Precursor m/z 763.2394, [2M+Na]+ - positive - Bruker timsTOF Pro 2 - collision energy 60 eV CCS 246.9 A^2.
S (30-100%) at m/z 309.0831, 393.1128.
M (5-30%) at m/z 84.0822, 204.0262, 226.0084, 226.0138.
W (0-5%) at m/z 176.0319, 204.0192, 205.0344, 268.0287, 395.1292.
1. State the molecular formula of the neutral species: C16H17F3N4O3
2. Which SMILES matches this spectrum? Cc1nc(C2CCCCN2C(=O)Cn2cccc(C(F)(F)F)c2=O)no1
